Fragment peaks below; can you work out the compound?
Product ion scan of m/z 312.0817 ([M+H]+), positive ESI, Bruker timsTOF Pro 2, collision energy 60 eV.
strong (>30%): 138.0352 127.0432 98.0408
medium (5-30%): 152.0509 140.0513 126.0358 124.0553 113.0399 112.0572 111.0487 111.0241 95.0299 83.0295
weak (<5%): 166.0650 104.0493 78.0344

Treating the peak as [M+H]+ leaves a neutral of 312.0817 - 1.0073 = 311.0744 Da.
Accurate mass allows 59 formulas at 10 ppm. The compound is C13H14FN3O3S (+1.4 ppm, 8 rings plus double bonds).
Fragment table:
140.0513 C7H7FNO+, loss of C6H8N2O2S
138.0352 C7H5FNO+, loss of C6H10N2O2S
126.0358 C6H5FNO+, loss of C7H10N2O2S
113.0399 C6H6FO+, loss of C7H9N3O2S
112.0572 C6H7FN+, loss of C7H8N2O3S
111.0241 C6H4FO+, loss of C7H11N3O2S
98.0408 C5H5FN+, loss of C8H10N2O3S
95.0299 C6H4F+, loss of C7H11N3O3S
83.0295 C5H4F+, loss of C8H11N3O3S
What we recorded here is N-[2-(cyclopropylmethoxy)-5-fluorophenyl]-1H-pyrazole-4-sulfonamide, with formula C13H14FN3O3S and SMILES O=S(=O)(Nc1cc(F)ccc1OCC1CC1)c1cn[nH]c1.
